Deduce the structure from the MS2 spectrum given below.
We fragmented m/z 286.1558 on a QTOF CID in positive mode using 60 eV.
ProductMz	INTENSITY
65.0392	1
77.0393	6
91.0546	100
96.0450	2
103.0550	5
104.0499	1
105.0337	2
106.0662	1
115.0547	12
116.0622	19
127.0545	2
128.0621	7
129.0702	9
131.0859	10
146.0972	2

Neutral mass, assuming [M+H]+: 286.1558 - 1.0073 = 285.1485 Da.
21 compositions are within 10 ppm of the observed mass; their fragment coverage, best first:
C9H16FN9O +8.2 ppm, 100%
C16H19N3O2 +2.8 ppm, 99%
C11H17F2N7 -9.9 ppm, 96%
C13H20FN3O3 -1.2 ppm, 87%
Coverage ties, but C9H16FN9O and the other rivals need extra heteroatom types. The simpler C16H19N3O2 is right (+2.8 ppm; RDBE 9).
How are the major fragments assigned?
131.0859 C10H11+, loss of C6H9N3O2
129.0702 C10H9+, loss of C6H11N3O2
116.0622 C9H8+, loss of C7H12N3O2
115.0547 C9H7+, loss of C7H13N3O2
91.0546 C7H7+, loss of C9H13N3O2; benzyl/tropylium
Observed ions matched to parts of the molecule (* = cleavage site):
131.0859 *CCCC(*)c1ccccc1
129.0702 *CCCC(*)c1ccccc1
116.0622 *CCC(*)c1ccccc1
115.0547 *CCC(*)c1ccccc1
Correct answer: Cc1cc(CNC(=O)N2CCCC2c2ccccc2)no1 with formula C16H19N3O2
